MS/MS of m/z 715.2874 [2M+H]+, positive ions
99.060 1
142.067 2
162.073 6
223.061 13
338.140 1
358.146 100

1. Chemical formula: C17H21F2NO5
2. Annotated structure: CCOc1cc(C(=O)N2CCCC(F)(F)CC2)ccc1OCC(=O)O
3. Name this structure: 2-[4-(4,4-difluoroazepane-1-carbonyl)-2-ethoxyphenoxy]acetic acid
4. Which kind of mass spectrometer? Bruker timsTOF Pro 2
5. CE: stepped 20/40/60 eV
6. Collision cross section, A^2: 248.2
